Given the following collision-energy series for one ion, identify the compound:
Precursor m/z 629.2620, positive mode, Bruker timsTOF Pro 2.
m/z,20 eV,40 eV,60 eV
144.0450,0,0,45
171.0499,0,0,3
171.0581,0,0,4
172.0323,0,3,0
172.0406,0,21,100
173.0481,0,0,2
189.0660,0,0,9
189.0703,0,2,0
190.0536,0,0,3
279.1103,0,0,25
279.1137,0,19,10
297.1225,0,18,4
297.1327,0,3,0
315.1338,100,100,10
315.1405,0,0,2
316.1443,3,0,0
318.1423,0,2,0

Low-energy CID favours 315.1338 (C17H19N2O4+), whereas high-energy CID favours 172.0406 (C10H6NO2+).
{"adduct": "[2M+H]+", "fragments": "315.1338 C17H19N2O4+; 297.1225 C17H17N2O3+; 279.1137 C17H15N2O2+; 172.0406 C10H6NO2+; 144.0450 C9H6NO+", "formula": "C17H18N2O4", "name": "(1R,3S)-3-(1-oxo-1,2-dihydroisoquinoline-3-amido)cyclohexane-1-carboxylic acid", "smiles": "O=C(NC1CCCC(C(=O)O)C1)c1cc2ccccc2c(=O)[nH]1"}
